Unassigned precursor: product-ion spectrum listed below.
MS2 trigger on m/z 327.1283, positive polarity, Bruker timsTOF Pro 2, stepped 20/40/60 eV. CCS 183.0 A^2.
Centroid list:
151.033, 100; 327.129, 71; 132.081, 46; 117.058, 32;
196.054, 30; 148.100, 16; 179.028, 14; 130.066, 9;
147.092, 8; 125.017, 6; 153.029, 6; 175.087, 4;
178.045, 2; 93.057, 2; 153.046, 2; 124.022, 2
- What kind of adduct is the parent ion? [M+H]+
- Neutral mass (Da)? 326.1201
- Formula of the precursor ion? C17H19N4OS+
- Note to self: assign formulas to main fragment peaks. 196.054 C8H10N3OS+, 179.028 C8H7N2OS+, 151.033 C7H7N2S+, 148.100 C9H12N2+, 147.092 C9H11N2+, 132.081 C9H10N+, 130.066 C9H8N+, 117.058 C8H7N+
- Which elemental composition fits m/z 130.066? C9H8N+
- Name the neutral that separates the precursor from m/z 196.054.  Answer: C9H9N
- Top-ranked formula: C17H18N4OS
- RDBE: 11
- Substructure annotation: amide; pyridine; imidazole; thiazole
- What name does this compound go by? 2-{3-methylimidazo[2,1-b][1,3]thiazol-6-yl}-N-(5,6,7,8-tetrahydroisoquinolin-5-yl)acetamide
- Predicted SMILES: Cc1csc2nc(CC(=O)NC3CCCc4cnccc43)cn12
